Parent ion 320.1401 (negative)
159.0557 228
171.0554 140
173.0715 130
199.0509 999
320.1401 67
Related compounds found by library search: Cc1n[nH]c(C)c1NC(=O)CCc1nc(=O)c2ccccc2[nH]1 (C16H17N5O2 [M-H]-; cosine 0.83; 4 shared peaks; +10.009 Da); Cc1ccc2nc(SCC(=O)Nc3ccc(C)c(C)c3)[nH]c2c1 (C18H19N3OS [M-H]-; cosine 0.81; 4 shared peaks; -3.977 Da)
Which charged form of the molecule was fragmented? [M-H]-
Suggest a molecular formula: C19H19N3O2
Fragment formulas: 199.0509 C11H7N2O2-; 173.0715 C10H9N2O-; 171.0554 C10H7N2O-; 159.0557 C9H7N2O-
Please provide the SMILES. CCc1ccccc1NC(=O)COc1nc(C)nc2ccccc12
Instrument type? Orbitrap ID-X
Collision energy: merged NCE 20/30/60
